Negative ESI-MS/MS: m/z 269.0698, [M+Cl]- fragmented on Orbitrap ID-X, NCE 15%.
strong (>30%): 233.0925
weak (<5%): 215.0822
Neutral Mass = 234.1004
Formula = C12H14N2O3
Fragments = 233.0925 C12H13N2O3-; 215.0822 C12H11N2O2-
Groups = carboxylic acid; pyridine
Smiles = c1(CCC(=O)O)c(C)nc2onc(C)c2c1C
